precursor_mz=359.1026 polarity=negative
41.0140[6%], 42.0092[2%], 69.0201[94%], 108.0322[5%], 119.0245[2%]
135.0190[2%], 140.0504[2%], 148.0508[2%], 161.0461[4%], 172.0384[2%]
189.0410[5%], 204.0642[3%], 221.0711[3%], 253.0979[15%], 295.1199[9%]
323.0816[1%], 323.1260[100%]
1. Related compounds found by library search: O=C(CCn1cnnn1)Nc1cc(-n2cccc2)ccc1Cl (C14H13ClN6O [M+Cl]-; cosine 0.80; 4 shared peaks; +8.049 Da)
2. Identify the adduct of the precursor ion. [M+Cl]-
3. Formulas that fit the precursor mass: C16H16N6O2 (-0.8 ppm), C15H26ClFO2S (+1.8 ppm), C11H19F3N6S (-3.7 ppm); 25 CHNOPSFCl formulas within 5 ppm
4. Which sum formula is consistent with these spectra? C16H16N6O2
5. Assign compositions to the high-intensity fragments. 323.1260 C16H15N6O2-; 253.0979 C15H13N2O2-; 221.0711 C14H9N2O-; 108.0322 C3H2N5-; 69.0201 CHN4-
6. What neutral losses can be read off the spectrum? ClH (hydrogen chloride) to 323.1260
7. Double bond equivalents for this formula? 12
8. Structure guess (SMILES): COc1ncccc1NC(=O)C(Cc1ccccc1)n1cnnn1
9. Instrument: Orbitrap ID-X
10. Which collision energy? NCE 15/20/60 merged
